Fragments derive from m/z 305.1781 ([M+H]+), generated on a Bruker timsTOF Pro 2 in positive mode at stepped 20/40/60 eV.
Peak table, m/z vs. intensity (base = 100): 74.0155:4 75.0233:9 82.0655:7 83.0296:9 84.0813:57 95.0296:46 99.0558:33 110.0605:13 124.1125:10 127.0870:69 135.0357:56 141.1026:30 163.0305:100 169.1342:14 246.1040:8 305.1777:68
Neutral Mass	304.1699
Precursor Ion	C16H22FN4O+
Formula	C16H21FN4O
Groups	secondary amine; aniline nitrogen; benzene ring; piperidine; aryl fluoride
Smiles	c1cc(F)ccc1-c1noc(N2CCC(NC(C)C)CC2)n1
